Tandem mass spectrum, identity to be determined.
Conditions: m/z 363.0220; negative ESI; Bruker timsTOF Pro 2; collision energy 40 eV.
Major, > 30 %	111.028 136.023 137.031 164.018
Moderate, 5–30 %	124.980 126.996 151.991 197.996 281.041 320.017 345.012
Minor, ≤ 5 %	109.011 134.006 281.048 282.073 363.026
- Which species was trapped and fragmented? [M-H]-
- What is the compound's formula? C16H13ClN2O4S
- What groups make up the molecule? amide; benzene ring; thiophene; aryl chloride
- Connectivity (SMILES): NC(=O)c1c(NC(=O)c2cc(Cl)c3c(c2)OCO3)sc2c1CCC2
